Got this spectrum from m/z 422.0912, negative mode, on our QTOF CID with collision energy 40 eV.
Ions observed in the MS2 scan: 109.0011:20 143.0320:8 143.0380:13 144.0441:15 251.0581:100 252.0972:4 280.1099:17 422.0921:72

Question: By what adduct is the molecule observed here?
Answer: [M-H]-
Question: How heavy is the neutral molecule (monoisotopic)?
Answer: 423.0977
Question: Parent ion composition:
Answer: C18H15F3N5O2S-
Question: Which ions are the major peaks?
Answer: 251.0581 C8H10F3N4S-; 144.0441 C9H6NO-
Question: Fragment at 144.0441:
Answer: C9H6NO-
Question: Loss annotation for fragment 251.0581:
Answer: C10H5NO2
Question: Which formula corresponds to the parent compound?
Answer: C18H16F3N5O2S
Question: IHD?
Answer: 12
Question: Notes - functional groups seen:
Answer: amide, benzene ring, pyridine, trifluoromethyl
Question: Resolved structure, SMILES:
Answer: O=C(c1c[nH]c(=O)c2ccccc12)N1CCCN(c2nnc(C(F)(F)F)s2)CC1
